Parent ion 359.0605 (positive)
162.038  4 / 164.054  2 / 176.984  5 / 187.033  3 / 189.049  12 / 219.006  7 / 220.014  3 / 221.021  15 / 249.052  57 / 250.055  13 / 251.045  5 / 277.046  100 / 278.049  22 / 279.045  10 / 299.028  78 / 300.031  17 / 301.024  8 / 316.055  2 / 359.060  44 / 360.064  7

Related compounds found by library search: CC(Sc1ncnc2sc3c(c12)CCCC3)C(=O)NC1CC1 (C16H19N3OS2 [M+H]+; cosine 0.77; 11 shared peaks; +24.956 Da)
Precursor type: [M+Na]+
Computed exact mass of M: 336.0715
From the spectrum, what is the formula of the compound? C14H16N4O2S2
Give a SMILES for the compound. CC(Sc1ncnc2sc3c(c12)CCCC3)C(=O)NC(N)=O
MS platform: Bruker timsTOF Pro 2
Which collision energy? stepped 20/40/60 eV
CCS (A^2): 191.4
